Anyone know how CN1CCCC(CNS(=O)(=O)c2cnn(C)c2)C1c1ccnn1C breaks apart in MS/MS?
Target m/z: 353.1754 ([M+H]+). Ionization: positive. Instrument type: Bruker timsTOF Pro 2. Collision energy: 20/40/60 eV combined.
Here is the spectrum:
intense, over 30%: [95.0606,110.0967,145.0071,149.1074,192.1500,322.1337,353.1758]
moderate, 5 to 30%: [96.0808,135.0921,161.1078,180.1500,271.1229]
CCS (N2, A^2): 182.4
